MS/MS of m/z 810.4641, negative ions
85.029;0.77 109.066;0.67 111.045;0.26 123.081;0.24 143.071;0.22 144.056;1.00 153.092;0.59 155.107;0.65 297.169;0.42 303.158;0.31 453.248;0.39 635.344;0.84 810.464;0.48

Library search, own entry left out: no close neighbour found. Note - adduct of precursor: [M-H]-. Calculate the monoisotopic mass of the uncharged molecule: 811.4731. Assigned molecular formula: C43H65N5O10. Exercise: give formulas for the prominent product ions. 635.344 C35H47N4O7-; 453.248 C24H37O8-; 144.056 C8H6N3-; 143.071 C7H11O3-; 111.045 C6H7O2-; 109.066 C7H9O-; 85.029 C4H5O2-. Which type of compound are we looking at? Carbohydrates and carbohydrate conjugates. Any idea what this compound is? Telithromycin. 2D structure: CCC1OC(=O)C(C)C(=O)C(C)C(OC2OC(C)CC(N(C)C)C2O)C(C)(OC)CC(C)C(=O)C(C)C2N(CCCCn3cnc(-c4cccnc4)c3)C(=O)OC12C. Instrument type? Orbitrap ID-X, MSn scans merged into one pseudo-MS2. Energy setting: NCE 20/30/40/60 merged.
